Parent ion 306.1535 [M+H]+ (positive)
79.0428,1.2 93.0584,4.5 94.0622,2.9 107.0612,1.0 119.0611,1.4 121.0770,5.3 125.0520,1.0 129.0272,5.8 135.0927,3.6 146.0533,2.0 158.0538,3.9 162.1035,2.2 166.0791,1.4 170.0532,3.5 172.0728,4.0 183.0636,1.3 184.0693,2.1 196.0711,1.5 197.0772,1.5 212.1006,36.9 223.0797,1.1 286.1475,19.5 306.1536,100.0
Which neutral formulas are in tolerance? C15H17F2N5 (+3.3 ppm), C9H19F4N5O2 (-4.1 ppm), C10H23F3N3O2P (-5.8 ppm), C12H21F2N5S (-7.7 ppm), C12H23F4NOS (+8.4 ppm); 21 CHNOPSFCl formulas within 10 ppm. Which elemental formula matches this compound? C15H17F2N5. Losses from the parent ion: FH (hydrogen fluoride) to 286.1475. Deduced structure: CC1CN(c2ncc(C(F)F)cn2)CCN1c1ccncc1. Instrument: Bruker timsTOF Pro 2. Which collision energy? stepped 20/40/60 eV. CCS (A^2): 173.5.
